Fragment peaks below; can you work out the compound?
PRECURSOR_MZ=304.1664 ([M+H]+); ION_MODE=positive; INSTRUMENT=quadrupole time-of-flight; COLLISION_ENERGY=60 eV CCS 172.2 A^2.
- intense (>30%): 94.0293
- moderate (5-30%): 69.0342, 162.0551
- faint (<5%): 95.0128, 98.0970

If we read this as [M+H]+, the neutral should be 304.1664 - 1.0073 = 303.1591 Da.
Against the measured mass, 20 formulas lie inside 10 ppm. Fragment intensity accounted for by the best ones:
C9H21N9OS +0.5 ppm, 100%
C13H22FN3O4 -1.0 ppm, 94%
C16H21N3O3 +2.7 ppm, 100%
C11H22ClN7O +5.6 ppm, 100%
C11H19F2N7O -9.2 ppm, 100%
Fragment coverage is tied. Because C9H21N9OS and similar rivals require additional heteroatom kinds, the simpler C16H21N3O3 is chosen (+2.7 ppm; RDBE 8).
Main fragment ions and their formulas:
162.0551 C9H8NO2+, loss of C7H14N2O
98.0970 C6H12N+, loss of C10H10N2O3
94.0293 C5H4NO+, loss of C11H18N2O2
69.0342 C4H5O+, loss of C12H17N3O2
Putative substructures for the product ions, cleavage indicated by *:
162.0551 *Cc1nc(-c2ccco2)oc1C
98.0970 *C1CCC(C)N(*)C1
94.0293 *Cc1nc(*)oc1C
69.0342 *c1ccco1
The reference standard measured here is 1-{[2-(furan-2-yl)-5-methyl-1,3-oxazol-4-yl]methyl}-6-methylpiperidine-3-carboxamide, C16H21N3O3, Cc1oc(-c2ccco2)nc1CN1CC(C(N)=O)CCC1C.
